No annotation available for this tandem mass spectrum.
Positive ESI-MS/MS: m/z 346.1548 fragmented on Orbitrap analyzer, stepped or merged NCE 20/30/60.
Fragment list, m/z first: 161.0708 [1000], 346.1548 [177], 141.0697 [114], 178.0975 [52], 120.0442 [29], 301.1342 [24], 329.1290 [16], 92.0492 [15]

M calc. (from [M+H]+): 346.1548 - 1.0073 = 345.1475 Da
Candidate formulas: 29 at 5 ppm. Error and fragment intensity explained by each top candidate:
C21H19N3O2 -0.6 ppm, 98%
C12H21FN7O2P -0.9 ppm, 100%
C18H20FN3O3 -3.9 ppm, 100%
Fragment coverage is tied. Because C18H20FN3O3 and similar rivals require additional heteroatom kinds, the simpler C21H19N3O2 is chosen (-0.6 ppm; RDBE 14).
Peak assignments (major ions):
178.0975 C9H12N3O+, loss of C12H8O
161.0708 C9H9N2O+, loss of C12H11NO
141.0697 C11H9+, loss of C10H11N3O2
Pieces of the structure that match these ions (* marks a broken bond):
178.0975 *NCc1cc(-c2ccco2)n(C)n1
161.0708 *Cc1cc(-c2ccco2)n(C)n1
141.0697 *Cc1cccc2ccccc12
Everything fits c12ccccc1cccc2CC(=O)NCc1cc(-c2ccco2)n(C)n1, a C21H19N3O2 molecule.
